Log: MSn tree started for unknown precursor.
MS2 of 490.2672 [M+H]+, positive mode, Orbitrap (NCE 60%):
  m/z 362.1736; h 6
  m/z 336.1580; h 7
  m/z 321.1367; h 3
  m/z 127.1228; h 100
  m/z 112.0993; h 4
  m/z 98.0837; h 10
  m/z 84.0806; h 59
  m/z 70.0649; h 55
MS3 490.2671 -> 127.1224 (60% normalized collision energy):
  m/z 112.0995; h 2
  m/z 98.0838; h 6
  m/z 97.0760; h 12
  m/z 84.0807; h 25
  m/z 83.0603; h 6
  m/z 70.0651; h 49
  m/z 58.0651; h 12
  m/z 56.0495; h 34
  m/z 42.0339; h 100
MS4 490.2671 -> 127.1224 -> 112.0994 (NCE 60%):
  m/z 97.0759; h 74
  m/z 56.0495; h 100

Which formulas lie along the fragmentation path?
C25H32N9O2+ -(C18H17N7O2)-> C7H15N2+ -(CH3)-> C6H12N2+
Formula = C25H31N9O2
Smiles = COc1nn(C)cc1Nc1nccc(-c2c[nH]c3c(NC(=O)C(C)N4CCN(C)CC4)cccc23)n1
Name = golidocitinib
